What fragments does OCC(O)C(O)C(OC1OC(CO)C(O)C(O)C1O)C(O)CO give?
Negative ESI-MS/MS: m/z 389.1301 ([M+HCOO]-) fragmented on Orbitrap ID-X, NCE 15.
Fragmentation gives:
SMALL PEAKS [0-5%]:
89.0243 [C3H5O3-]
MID-SIZE PEAKS [5-30%]:
179.0557 [C6H11O6-]
BIG PEAKS [30-100%]:
343.1234 [C12H23O11-]
